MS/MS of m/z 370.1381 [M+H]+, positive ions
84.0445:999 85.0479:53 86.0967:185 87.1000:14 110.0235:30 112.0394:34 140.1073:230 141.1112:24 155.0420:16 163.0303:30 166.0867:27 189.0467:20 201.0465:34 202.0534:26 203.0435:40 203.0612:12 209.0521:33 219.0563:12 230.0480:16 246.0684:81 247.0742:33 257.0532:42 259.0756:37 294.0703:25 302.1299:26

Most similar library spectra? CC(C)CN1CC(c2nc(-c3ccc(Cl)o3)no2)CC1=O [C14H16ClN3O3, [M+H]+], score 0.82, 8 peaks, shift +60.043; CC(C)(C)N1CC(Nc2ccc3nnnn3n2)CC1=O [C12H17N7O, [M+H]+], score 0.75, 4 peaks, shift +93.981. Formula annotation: C17H18F3N3O3. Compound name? 4-{3-[5-(difluoromethoxy)-2-fluorophenyl]-1,2,4-oxadiazol-5-yl}-1-(2-methylpropyl)pyrrolidin-2-one. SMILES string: CC(C)CN1CC(c2nc(-c3cc(OC(F)F)ccc3F)no2)CC1=O. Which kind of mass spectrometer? Bruker timsTOF Pro 2. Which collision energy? 40 eV. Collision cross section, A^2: 188.1.
